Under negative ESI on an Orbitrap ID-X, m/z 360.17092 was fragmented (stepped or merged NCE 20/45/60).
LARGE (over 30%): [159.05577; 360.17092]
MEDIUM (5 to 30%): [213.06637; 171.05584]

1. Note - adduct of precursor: [M-H]-
2. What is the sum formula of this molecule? C22H23N3O2
3. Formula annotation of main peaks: 213.06637 C12H9N2O2-, 171.05584 C10H7N2O-, 159.05577 C9H7N2O-
4. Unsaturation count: 13
5. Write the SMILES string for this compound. CC1CN(C(=O)CCCc2nc3ccccc3c(=O)[nH]2)Cc2ccccc21
